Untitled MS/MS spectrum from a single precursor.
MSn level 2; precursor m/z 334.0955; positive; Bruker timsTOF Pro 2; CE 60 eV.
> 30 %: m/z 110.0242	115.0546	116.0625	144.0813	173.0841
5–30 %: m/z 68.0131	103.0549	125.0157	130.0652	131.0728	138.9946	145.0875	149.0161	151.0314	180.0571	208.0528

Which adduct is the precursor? [M+H]+
Suggest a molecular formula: C16H16ClN3O3
Candidate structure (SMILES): Cc1ocnc1C(=O)NC1CC(=O)N(C)C1c1ccc(Cl)cc1
